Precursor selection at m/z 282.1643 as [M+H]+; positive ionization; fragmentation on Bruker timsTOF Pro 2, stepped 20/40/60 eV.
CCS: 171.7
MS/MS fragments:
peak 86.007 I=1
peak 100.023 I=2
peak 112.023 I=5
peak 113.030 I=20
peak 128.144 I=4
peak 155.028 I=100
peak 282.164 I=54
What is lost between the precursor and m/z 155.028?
C8H17N
Anyone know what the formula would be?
C14H23N3OS
RDBE:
5
Report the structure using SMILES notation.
Cc1ncc(CNC(=O)N(C2CC2)C(C)C(C)C)s1
